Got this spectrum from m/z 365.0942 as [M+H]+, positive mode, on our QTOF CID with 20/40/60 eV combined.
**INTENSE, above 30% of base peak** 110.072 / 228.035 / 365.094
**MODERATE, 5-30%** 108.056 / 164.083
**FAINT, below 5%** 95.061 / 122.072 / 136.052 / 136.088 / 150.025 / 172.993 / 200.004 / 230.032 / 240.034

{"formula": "C17H18Cl2N4O", "smiles": "Cn1cc(N2CCC(N3CCc4c(Cl)cc(Cl)cc4C3)C2=O)cn1"}
